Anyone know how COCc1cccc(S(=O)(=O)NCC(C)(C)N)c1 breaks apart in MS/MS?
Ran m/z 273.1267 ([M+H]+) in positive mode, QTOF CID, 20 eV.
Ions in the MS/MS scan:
**big peaks** 121.065 [C8H9O+]; 185.027 [C8H9O3S+]; 256.101 [C12H18NO3S+]
**mid-size peaks** 89.039 [C7H5+]; 149.071; 155.017 [C7H7O2S+]; 169.032 [C8H9O2S+]; 170.028 [C7H8NO2S+]; 224.074 [C11H14NO2S+]; 273.128 [C12H21N2O3S+]
**small peaks** 70.066 [C4H8N+]; 71.073 [C4H9N+]; 91.054 [C7H7+]; 139.076; 143.086; 144.093; 145.101; 207.048 [C11H11O2S+]
